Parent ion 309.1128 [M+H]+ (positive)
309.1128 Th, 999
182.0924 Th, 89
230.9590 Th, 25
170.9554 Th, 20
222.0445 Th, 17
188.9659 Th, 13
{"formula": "C12H16N6O2S", "fragments": "182.0924 C8H12N3O2+", "smiles": "COc1cc(OC)nc(N2CCN(c3cnsn3)CC2)n1", "instrument": "Orbitrap ID-X", "collision_energy": "20% (normalized)"}
